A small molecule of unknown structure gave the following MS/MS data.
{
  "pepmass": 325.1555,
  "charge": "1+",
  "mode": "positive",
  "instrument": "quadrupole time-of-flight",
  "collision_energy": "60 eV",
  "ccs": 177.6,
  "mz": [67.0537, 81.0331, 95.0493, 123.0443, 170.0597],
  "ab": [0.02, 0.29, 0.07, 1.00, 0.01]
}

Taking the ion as [M+H]+, the neutral mass is 325.1555 - 1.0073 = 324.1482 Da.
Of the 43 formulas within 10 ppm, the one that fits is C19H20N2O3 (+2.6 ppm, RDBE 11).
Identify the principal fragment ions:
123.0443 C7H7O2+, loss of C12H14N2O
95.0493 C6H7O+, loss of C13H14N2O2
81.0331 C5H5O+, loss of C14H16N2O2
Explained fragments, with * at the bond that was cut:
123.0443 *C(=O)c1cc(C)oc1C
95.0493 *c1cc(C)oc1C
Here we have 2-[1-(2,5-dimethylfuran-3-carbonyl)piperidin-4-yl]-1,3-benzoxazole, C19H20N2O3, whose SMILES is Cc1cc(C(=O)N2CCC(c3nc4ccccc4o3)CC2)c(C)o1.
